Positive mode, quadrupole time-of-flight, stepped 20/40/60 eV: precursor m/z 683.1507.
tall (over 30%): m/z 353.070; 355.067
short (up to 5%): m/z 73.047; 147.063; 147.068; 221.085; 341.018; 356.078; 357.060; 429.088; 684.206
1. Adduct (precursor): [2M+Na]+
2. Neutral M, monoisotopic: 330.0805
3. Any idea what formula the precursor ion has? C28H38Cl2N4NaO6S2+
4. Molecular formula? C14H19ClN2O3S
5. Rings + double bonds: 6
6. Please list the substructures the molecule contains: sulfone; urea; benzene ring; aryl chloride
7. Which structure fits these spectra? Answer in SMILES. O=C(NCCc1cccc(Cl)c1)NCC1CCS(=O)(=O)C1
